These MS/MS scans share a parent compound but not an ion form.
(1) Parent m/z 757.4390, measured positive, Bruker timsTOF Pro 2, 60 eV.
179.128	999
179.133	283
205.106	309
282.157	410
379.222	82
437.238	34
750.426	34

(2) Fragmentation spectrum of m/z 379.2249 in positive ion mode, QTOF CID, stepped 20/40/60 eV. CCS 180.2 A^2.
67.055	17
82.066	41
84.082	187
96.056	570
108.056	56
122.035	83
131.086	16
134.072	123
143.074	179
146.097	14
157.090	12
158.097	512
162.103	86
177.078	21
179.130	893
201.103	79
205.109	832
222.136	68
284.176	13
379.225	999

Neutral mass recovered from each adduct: 378.2159 from 757.4390 as [2M+H]+; 378.2176 from 379.2249 as [M+H]+.
formula	C21H26N6O
fragments	from the [M+H]+ precursor, 205.109 C10H13N4O+; 179.130 C9H15N4+; 158.097 C11H12N+; 96.056 C4H6N3+; 84.082 C5H10N+
smiles	Cc1cccc2[nH]cc(CCNC(=O)N3CCC(Nc4cccnn4)CC3)c12
